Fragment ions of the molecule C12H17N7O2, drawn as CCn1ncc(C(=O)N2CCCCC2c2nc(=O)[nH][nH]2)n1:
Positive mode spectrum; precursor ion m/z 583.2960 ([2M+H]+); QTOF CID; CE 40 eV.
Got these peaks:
- 292.1526 (rel. 100) C12H18N7O2+
- 124.0508 (rel. 18) C5H6N3O+
- 84.0799 (rel. 16) C5H10N+
- 207.1255 (rel. 15) C10H15N4O+
- 274.1409 (rel. 9) C12H16N7O+
- 193.1072 (rel. 6) C9H13N4O+
- 70.0646 (rel. 6) C4H8N+
- 153.0781 (rel. 4) C6H9N4O+
- 152.0818 (rel. 3) C7H10N3O+
- 152.0855 (rel. 3)
CCS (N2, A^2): 242.9
